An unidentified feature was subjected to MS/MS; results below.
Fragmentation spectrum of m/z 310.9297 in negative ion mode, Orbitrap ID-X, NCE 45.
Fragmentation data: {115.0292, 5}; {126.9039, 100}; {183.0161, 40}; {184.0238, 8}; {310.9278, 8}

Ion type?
[M-H]-
Identify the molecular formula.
C8H4F3IN2
Give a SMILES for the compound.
FC(F)(F)c1ccc2c(I)[nH]nc2c1
